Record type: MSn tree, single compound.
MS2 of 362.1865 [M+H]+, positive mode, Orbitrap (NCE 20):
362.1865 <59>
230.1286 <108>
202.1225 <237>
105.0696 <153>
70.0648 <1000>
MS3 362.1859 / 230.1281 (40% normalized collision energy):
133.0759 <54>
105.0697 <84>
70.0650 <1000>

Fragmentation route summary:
C22H24N3O2+, minus C9H8O gives C13H16N3O+
What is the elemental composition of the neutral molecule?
C22H23N3O2
Q: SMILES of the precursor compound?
Cc1cccc(-c2noc(C3CCCN3C(=O)C(C)c3ccccc3)n2)c1
Give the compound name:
1-{2-[3-(3-METHYLPHENYL)-1,2,4-OXADIAZOL-5-YL]PYRROLIDIN-1-YL}-2-PHENYLPROPAN-1-ONE
